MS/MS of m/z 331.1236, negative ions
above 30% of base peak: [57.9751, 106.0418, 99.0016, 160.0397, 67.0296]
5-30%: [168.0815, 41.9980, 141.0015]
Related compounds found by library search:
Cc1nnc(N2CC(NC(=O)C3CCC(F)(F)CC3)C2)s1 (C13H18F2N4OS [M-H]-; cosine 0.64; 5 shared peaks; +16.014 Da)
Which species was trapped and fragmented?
[M-H]-
Possible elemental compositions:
C16H20N4O2S (+0.5 ppm), C11H23F2N2O5P (-1.2 ppm), C12H23ClF2N2O4 (-1.7 ppm), C13H21FN4O3S (-2.9 ppm), C15H24O6S (+4.6 ppm); 32 CHNOPSFCl formulas within 5 ppm
Which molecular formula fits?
C16H20N4O2S
Canonical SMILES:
Cc1nnc(N2CC(NC(=O)c3ccc(OC(C)C)cc3)C2)s1
Instrument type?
Orbitrap ID-X
Collision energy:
60% (normalized)
